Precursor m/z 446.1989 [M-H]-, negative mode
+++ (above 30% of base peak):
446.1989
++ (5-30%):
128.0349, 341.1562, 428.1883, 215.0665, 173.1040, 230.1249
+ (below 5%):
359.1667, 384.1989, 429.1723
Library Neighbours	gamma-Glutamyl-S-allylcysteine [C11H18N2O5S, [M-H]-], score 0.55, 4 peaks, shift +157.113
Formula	C16H29N7O8
Fragments	428.1883 C16H26N7O7-; 359.1667 C13H23N6O6-; 341.1562 C13H21N6O5-; 215.0665 C8H11N2O5-; 128.0349 C5H6NO3-
Smiles	NC(N)=NCCCC(N)C(=O)NCC(=O)NC(CCC(=O)O)C(=O)NC(CO)C(=O)O
Name	Arg-gly-glu-ser
Instrument	Orbitrap ID-X
Collision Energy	NCE 20
